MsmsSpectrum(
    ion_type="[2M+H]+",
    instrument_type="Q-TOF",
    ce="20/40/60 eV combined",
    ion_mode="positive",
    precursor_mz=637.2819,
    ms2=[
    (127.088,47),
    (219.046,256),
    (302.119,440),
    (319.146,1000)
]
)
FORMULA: C17H19FN2O3
SMILES: NC1CCCN(C(=O)c2ccc(COc3ccc(F)cc3)o2)C1
